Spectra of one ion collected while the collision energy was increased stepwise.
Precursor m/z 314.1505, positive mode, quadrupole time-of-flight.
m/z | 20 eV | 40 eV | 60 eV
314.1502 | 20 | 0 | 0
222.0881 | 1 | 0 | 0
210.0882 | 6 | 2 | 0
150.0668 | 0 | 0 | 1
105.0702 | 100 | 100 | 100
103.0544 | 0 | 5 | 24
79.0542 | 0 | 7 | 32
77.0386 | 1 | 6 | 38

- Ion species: [M+H]+
- Identify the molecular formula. C17H19N3O3
- 2D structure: C1c2cc(=O)n(Cc3ccc(C)cc3)nc2CCN1C(=O)OC
